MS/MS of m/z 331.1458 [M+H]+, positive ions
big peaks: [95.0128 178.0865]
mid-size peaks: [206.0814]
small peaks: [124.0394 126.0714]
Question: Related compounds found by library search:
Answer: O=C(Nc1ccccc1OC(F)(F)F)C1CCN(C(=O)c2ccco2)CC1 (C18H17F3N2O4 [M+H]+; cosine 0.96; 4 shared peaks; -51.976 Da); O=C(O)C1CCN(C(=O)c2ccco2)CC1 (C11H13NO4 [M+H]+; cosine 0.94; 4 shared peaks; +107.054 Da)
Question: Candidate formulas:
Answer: C20H23ClO2 (-0.4 ppm), C18H19FN2O3 (+1.7 ppm), C10H26N4O4S2 (-3.1 ppm); 28 CHNOPSFCl formulas within 5 ppm
Question: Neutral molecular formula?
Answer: C18H19FN2O3
Question: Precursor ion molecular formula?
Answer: C18H20FN2O3+
Question: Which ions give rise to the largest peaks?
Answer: 206.0814 C11H12NO3+, 178.0865 C10H12NO2+, 126.0714 C7H9FN+, 124.0394 C6H6NO2+, 95.0128 C5H3O2+
Question: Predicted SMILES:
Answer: c1(F)ccccc1N(C)C(=O)C1CCN(C(=O)c2ccoc2)CC1
Question: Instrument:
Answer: Orbitrap ID-X
Question: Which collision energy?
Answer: NCE 30
